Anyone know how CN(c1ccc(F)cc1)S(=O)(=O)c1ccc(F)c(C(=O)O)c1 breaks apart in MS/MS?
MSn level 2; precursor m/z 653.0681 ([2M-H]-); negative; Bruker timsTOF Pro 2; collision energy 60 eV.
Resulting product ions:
124.0571 100 C7H7FN-
188.0189 58 C7H7FNO2S-
218.0786 8
95.0295 8 C6H4F-
157.9877 8
